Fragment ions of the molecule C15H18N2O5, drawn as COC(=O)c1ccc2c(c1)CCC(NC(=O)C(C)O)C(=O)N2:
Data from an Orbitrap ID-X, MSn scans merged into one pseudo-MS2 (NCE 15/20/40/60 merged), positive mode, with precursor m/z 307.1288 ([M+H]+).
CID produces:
big peaks: [130.0651 [C9H8N+], 164.0706 [C9H10NO2+], 190.0861 [C11H12NO2+], 235.1077 [C12H15N2O3+]]
mid-size peaks: [131.0729 [C9H9N+], 134.0600 [C8H8NO+], 158.0600 [C10H8NO+], 307.1291 [C15H19N2O5+]]
small peaks: [95.0491 [C6H7O+], 103.0542 [C8H7+], 104.0494 [C7H6N+], 106.0651 [C7H8N+]]
